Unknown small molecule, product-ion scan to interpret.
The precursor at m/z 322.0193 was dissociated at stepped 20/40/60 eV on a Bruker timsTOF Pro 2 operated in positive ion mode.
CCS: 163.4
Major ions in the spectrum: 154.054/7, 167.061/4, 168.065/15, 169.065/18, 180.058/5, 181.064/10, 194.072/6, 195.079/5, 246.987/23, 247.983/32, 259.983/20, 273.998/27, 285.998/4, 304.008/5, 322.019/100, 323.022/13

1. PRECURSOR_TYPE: [M+H]+
2. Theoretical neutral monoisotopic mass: 321.0113
3. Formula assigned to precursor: C13H13BrN3O2+
4. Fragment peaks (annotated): 304.008 C13H11BrN3O+, 273.998 C12H9BrN3+, 259.983 C11H7BrN3+, 247.983 C10H7BrN3+, 246.987 C11H8BrN2+, 194.072 C12H8N3+, 180.058 C11H6N3+, 154.054 C10H6N2+
5. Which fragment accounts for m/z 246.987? C11H8BrN2+
6. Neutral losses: H2O (water) to 304.008
7. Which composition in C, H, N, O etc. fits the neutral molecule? C13H12BrN3O2
8. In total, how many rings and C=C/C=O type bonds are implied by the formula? 9
9. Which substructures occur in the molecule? alcohol; nitrile; benzene ring; pyridine; aryl bromide
10. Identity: 8-bromo-4-[(2,3-dihydroxypropyl)amino]quinoline-3-carbonitrile
11. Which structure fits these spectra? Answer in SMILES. N#Cc1cnc2c(Br)cccc2c1NCC(O)CO
